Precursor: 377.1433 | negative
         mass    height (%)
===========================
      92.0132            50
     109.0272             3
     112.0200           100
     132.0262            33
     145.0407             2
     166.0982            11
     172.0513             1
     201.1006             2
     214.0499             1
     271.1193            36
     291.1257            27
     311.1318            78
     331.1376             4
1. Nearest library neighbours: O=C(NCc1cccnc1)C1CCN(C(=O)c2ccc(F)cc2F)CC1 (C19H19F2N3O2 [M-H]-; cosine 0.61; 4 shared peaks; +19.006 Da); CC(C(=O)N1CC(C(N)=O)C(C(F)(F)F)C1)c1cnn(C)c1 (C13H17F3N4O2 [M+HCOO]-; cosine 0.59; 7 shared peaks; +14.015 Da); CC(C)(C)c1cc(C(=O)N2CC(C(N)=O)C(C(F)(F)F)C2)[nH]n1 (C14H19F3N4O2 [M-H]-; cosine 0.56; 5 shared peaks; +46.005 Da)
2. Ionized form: [M+HCOO]-
3. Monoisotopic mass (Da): 332.1460
4. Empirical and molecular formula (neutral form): C14H19F3N4O2
5. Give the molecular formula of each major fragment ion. 311.1318 C14H17F2N4O2-; 112.0200 C5H3FNO-; 92.0132 C5H2NO-
6. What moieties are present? amide; pyrrolidine; trifluoromethyl
7. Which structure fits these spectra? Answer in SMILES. CC(C)COc1cncc(N2CC(C(N)=O)C(C(F)(F)F)C2)n1
8. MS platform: Bruker timsTOF Pro 2
9. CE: 20/40/60 eV combined
10. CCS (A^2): 196.3
